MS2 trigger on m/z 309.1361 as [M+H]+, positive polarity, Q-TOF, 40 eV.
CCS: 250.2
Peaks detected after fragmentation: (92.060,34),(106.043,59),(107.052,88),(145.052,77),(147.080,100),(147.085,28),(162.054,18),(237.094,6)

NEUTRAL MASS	308.1273
PRECURSOR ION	C17H17N4O2+
FRAGMENTS	147.080 C10H11O+; 145.052 C7H5N4+
FORMULA	C17H16N4O2
RDBE	12
GROUPS	phenol; benzene ring
SMILES	Oc1ccc(C(Cc2nc(-c3cnccn3)no2)C2CC2)cc1
